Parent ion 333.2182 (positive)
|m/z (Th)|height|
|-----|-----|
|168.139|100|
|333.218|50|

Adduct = [M+H]+
Neutral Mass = 332.2100
Formula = C19H28N2O3
Smiles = c1(OCC)ccccc1NC(=O)C(C)N1CCOCC2(CCC2)C1
Name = N-(2-ethoxyphenyl)-2-{6-oxa-9-azaspiro[3.6]decan-9-yl}propanamide
Instrument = Bruker timsTOF Pro 2
Collision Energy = 20 eV
Ccs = 184.4
